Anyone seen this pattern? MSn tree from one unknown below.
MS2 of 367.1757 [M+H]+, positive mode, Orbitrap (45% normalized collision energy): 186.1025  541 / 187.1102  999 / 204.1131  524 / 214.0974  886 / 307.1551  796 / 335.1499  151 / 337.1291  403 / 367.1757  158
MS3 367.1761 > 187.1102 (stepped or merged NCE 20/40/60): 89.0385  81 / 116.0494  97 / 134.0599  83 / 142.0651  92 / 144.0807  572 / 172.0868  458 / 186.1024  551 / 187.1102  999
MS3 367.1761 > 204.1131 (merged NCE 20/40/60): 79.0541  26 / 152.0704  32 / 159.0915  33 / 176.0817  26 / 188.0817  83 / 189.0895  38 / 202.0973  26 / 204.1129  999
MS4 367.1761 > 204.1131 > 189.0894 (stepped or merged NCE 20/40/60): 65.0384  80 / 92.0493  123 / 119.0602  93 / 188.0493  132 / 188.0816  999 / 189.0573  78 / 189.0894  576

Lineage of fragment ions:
C20H23N4O3+ -(C9H10NO3)-> C11H13N3+
Molecular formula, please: C20H22N4O3
Can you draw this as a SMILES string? COc1ccc(OC)c(NC(=O)c2c3c(nc4c2c(C)nn4C)CCC3)c1
